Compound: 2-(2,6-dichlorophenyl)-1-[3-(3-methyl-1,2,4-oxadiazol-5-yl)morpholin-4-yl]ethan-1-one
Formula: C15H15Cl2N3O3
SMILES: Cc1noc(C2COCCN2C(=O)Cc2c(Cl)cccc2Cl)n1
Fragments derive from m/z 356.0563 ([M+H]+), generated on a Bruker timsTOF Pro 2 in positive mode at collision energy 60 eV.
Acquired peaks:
Tall: 158.9771
Medium: 86.0606 123.0003
Short: 89.0390 98.9999
